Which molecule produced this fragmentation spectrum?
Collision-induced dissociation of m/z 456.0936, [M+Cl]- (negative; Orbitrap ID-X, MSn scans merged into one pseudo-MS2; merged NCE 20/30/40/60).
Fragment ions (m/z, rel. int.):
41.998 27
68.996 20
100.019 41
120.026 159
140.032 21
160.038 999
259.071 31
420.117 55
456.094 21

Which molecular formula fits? C20H18F3N3O4
Can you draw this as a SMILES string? O=C(NCC1CC(=O)N(c2ccc3c(c2)OCO3)C1)Nc1cccc(C(F)(F)F)c1
